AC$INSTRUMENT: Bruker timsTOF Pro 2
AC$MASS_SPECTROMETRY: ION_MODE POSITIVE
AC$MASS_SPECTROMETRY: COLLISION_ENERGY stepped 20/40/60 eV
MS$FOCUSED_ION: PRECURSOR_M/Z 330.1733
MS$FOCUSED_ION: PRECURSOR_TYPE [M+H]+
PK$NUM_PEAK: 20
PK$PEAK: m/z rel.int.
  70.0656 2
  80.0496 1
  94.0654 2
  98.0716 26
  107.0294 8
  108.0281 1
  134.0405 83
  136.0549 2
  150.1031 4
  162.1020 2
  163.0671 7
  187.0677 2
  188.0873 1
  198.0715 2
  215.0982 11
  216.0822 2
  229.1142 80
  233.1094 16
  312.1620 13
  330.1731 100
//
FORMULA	C17H20FN5O
GROUPS	alcohol, tertiary amine, nitrile, benzene ring, piperidine, aryl fluoride
SMILES	Cn1cnnc1CC1(O)CCCN(Cc2cc(F)ccc2C#N)C1
